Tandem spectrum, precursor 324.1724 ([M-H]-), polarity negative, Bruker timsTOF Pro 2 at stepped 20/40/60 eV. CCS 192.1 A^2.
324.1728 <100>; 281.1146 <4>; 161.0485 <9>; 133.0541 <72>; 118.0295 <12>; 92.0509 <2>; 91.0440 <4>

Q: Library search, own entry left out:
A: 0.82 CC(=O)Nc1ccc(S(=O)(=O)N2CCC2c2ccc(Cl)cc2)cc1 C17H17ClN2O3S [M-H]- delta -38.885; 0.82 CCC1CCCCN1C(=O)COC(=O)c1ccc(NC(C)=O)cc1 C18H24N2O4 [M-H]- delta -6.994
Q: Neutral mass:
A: 325.1790
Q: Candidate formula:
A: C19H23N3O2
Q: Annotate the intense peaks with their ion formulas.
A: 161.0485 C9H7NO2-, 133.0541 C8H7NO-, 118.0295 C7H4NO-
Q: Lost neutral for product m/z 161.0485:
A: C10H15N2
Q: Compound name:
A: 4-acetamido-N-[2-methyl-1-(3-methylpyridin-2-yl)propyl]benzamide
Q: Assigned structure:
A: CC(C)C(NC(=O)c1ccc(NC(C)=O)cc1)c1ncccc1C
